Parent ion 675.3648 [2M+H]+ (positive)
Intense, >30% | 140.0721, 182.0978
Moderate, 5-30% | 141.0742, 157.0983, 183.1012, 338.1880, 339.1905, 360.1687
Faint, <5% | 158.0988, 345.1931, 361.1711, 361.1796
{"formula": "C20H23N3O2", "precursor_ion": "C40H47N6O4+", "smiles": "O=C(CCN1CCCC1=O)NC(C)c1ccc(-c2cccnc2)cc1", "instrument": "Bruker timsTOF Pro 2", "collision_energy": "40 eV", "ccs": "252.2"}
